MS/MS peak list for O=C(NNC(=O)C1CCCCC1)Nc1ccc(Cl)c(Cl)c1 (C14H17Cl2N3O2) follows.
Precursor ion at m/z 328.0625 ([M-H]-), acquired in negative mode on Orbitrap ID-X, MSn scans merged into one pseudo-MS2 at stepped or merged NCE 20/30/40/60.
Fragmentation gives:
41.998 | 527 "CNO-"; 141.103 | 1000 "C7H13N2O-"; 167.082 | 103 "C8H11N2O2-"; 328.063 | 32 "C14H16Cl2N3O2-"
